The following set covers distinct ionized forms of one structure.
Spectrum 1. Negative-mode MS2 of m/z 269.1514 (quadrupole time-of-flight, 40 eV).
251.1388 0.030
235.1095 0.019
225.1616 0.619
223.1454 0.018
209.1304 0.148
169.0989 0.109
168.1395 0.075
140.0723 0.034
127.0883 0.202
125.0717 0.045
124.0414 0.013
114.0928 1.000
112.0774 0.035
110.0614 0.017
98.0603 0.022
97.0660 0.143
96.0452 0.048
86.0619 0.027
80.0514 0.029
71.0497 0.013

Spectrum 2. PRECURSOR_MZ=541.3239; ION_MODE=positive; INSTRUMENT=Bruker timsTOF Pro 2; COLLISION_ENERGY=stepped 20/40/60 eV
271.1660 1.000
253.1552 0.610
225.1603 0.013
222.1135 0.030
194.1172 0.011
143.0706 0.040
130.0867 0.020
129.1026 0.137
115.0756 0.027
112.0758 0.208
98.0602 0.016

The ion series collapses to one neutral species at 270.1587 from 269.1514 as [M-H]-, 270.1583 from 541.3239 as [2M+H]+.
- Neutral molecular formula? C13H22N2O4
- Which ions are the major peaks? from the [2M+H]+ precursor, 271.1660 C13H23N2O4+, 253.1552 C13H21N2O3+, 143.0706 C7H11O3+, 129.1026 C6H13N2O+, 112.0758 C6H10NO+
- State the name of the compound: 3,3-dimethyl-4-[(1-methyl-6-oxopiperidin-3-yl)carbamoyl]butanoic acid
- Can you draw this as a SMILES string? CN1CC(NC(=O)CC(C)(C)CC(=O)O)CCC1=O
